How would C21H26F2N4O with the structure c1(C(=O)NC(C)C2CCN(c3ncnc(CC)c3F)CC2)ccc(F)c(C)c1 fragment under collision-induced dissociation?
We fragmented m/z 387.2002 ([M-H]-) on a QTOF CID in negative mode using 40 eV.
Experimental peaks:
pic 109.0472 / 8
pic 125.0514 / 2
pic 140.0633 / 100
pic 152.0513 / 62
pic 178.0663 / 3
pic 208.1250 / 20
pic 234.1416 / 44
Ion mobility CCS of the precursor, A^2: 203.9
